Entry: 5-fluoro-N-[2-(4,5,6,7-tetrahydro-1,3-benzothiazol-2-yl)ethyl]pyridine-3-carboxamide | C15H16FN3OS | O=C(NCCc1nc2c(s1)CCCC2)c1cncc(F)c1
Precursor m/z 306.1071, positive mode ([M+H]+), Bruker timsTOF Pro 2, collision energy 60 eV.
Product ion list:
166.069 = 100 / 138.038 = 100 /
125.030 = 4 / 124.021 = 6 /
113.043 = 11 / 111.027 = 3 /
96.025 = 16 / 85.011 = 9 /
79.055 = 35 / 77.039 = 21 /
76.019 = 4 / 70.996 = 6
Collision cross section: 172.9
